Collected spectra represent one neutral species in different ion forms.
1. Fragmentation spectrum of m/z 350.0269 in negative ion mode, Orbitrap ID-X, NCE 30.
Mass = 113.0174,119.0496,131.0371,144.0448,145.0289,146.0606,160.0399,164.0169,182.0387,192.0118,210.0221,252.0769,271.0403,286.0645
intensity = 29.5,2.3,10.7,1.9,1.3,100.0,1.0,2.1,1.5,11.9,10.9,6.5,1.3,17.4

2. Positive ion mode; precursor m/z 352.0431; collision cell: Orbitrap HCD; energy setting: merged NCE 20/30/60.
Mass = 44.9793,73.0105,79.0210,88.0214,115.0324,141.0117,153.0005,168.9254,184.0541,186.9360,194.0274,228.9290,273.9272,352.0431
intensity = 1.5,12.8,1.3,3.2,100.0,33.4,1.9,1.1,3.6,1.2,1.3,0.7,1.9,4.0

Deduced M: 351.0342 from 350.0269 as [M-H]-, 351.0358 from 352.0431 as [M+H]+.
1. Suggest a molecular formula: C14H13N3O4S2
2. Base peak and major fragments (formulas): from the [M+H]+ precursor, 184.0541 C7H10N3OS+; 141.0117 C5H5N2OS+; 115.0324 C4H7N2S+
3. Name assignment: meloxicam
4. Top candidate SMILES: Cc1cnc(NC(=O)C2=C(O)c3ccccc3S(=O)(=O)N2C)s1
